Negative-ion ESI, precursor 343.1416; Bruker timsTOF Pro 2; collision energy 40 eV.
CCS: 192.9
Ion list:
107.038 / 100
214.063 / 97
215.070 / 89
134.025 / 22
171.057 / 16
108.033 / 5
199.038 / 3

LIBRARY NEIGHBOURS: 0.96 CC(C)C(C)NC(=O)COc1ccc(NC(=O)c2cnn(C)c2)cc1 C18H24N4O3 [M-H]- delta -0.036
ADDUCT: [M-H]-
CANDIDATE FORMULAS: C17H20N4O4 (+1.2 ppm), C14H26F2O5S (+5.7 ppm), C15H17FN8O (-6.0 ppm), C12H26FN2O6P (-6.9 ppm), C17H25FO4S (+9.1 ppm); 62 CHNOPSFCl formulas within 10 ppm
FORMULA: C17H20N4O4
FRAGMENTS: 214.063 C11H8N3O2-; 171.057 C10H7N2O-; 134.025 C7H4NO2-; 108.033 C5H4N2O-
SMILES: Cn1cc(C(=O)Nc2ccc(OCC(=O)N3CCOCC3)cc2)cn1
